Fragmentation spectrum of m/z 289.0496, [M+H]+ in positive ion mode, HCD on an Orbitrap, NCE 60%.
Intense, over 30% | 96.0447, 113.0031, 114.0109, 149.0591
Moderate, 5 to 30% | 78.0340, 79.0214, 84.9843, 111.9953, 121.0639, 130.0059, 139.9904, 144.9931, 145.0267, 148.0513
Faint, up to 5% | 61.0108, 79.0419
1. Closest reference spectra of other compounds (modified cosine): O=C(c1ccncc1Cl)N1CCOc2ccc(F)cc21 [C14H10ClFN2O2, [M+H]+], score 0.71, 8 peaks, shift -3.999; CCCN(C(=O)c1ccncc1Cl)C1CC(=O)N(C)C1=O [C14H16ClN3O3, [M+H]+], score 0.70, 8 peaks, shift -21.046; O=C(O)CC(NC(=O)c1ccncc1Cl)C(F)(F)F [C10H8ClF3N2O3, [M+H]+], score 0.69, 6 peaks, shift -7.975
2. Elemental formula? C13H9ClN4O2
3. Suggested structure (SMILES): [nH]1c(=O)[nH]c2cc(NC(=O)c3ccncc3Cl)ccc12
